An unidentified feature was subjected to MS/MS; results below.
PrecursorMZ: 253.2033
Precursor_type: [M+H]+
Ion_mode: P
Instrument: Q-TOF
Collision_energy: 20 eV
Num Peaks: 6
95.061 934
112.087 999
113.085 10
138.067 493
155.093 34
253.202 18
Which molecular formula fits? C13H24N4O
Which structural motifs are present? urea, imidazole
Which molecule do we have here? 3-(3-ethylpentan-3-yl)-1-[(1-methyl-1H-imidazol-2-yl)methyl]urea
Molecular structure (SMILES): CCC(CC)(CC)NC(=O)NCc1nccn1C
